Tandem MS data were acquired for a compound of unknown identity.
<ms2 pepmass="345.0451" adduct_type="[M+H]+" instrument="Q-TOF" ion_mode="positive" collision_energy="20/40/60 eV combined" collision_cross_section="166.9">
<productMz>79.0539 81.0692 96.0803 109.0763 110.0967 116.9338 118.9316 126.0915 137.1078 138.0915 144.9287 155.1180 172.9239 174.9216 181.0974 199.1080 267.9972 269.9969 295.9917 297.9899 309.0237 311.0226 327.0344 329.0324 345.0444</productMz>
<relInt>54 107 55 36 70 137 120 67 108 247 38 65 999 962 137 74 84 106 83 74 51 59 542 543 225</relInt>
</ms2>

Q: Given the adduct [M+H]+, what is the neutral mass? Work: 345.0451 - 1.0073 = 344.0378 Da.
Elemental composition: C13H17BrN2O4, +1.9 ppm, RDBE 6.
Major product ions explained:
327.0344 C13H16BrN2O3+, loss of water (H2O)
181.0974 C9H13N2O2+, loss of C4H5BrO2
172.9239 C5H2BrO2+, loss of C8H16N2O2
138.0915 C8H12NO+, loss of C5H6BrNO3
116.9338 C3H2Br+, loss of C10H16N2O4
Fragment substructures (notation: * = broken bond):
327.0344 *C1(CC(=O)NC)CCCN(C(=O)c2ccc(Br)o2)C1
181.0974 *C(=O)N1CCCC(*)(CC(=O)NC)C1
172.9239 *C(=O)c1ccc(Br)o1
Our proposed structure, CNC(=O)CC1(O)CCCN(C(=O)c2ccc(Br)o2)C1, matches the formula C13H17BrN2O4.
